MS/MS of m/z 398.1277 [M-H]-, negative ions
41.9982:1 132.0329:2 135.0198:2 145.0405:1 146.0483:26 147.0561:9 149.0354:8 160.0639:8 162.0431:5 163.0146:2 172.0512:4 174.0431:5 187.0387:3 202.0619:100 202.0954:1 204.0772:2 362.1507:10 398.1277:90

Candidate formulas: C21H22ClN3O3 (0.0 ppm), C17H26ClF3NO2P (+2.0 ppm), C14H19ClFN9O2 (+3.9 ppm); 64 CHNOPSFCl formulas within 5 ppm. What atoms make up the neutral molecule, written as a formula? C21H22ClN3O3. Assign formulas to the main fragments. 362.1507 C21H20N3O3-, 202.0619 C10H8N3O2-, 172.0512 C9H6N3O-, 147.0561 C8H7N2O-. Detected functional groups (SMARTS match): amide, benzene ring, imidazole, aryl chloride. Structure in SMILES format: Cn1c(=O)[nH]c2ccc(C(=O)NCC3(c4ccccc4Cl)CCOCC3)cc21. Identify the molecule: N-{[4-(2-chlorophenyl)oxan-4-yl]methyl}-3-methyl-2-oxo-2,3-dihydro-1H-1,3-benzodiazole-5-carboxamide. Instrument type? Orbitrap ID-X. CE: merged NCE 20/45/60.
